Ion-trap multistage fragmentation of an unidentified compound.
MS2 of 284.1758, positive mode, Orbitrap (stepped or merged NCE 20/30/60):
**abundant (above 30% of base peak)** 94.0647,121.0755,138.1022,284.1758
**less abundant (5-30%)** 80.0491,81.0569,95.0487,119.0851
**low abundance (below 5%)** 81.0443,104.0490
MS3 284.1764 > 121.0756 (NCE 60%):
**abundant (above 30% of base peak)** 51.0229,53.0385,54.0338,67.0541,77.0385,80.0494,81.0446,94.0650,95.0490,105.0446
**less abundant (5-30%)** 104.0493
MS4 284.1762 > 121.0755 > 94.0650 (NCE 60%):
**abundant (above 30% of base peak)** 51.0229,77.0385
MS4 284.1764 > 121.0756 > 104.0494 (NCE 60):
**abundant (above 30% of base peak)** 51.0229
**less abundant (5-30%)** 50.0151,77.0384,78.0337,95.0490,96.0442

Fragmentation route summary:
C17H22N3O+ -(C10H13NO)-> C7H9N2+ -(CHN)-> C6H8N+
C17H22N3O+ -(C10H13NO)-> C7H9N2+ -(H3N)-> C7H6N+
Q: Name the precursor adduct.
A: [M+H]+
Q: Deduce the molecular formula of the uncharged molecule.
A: C17H21N3O
Q: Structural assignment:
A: CCc1cccc(CC(=O)NC2CCc3[nH]ncc3C2)c1
